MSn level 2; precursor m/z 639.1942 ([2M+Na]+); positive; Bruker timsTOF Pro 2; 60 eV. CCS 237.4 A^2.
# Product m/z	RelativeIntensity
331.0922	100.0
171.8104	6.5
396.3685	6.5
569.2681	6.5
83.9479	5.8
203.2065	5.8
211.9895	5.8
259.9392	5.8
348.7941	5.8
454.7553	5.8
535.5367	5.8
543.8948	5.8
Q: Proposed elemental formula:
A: C15H20N2OS2
